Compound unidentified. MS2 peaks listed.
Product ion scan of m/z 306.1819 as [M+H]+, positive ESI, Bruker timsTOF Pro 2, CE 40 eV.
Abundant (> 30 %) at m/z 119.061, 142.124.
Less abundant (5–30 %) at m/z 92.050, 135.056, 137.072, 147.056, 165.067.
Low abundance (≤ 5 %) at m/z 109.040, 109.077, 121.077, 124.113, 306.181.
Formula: C16H23N3O3
Smiles: C1CC2OCCCC2CN1C(=O)c1c[nH]nc1C1CCOC1
